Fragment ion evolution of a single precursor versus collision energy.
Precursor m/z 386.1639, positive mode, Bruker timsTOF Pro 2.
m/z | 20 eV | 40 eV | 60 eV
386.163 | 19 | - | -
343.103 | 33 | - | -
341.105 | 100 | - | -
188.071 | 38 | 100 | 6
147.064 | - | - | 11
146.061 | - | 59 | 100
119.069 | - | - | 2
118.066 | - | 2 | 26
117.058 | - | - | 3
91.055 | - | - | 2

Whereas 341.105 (C19H18ClN2O2+) is the most intense fragment under gentle conditions, 146.061 (C9H8NO+) prevails under harsh ones.
ADDUCT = [M+H]+
FRAGMENTS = 341.105 C19H18ClN2O2+; 188.071 C11H10NO2+; 146.061 C9H8NO+; 118.066 C8H8N+
FORMULA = C21H24ClN3O2
SMILES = c1cc2c(cc1C(=O)NCC(c1ccccc1Cl)N(C)C)CCN2C(C)=O
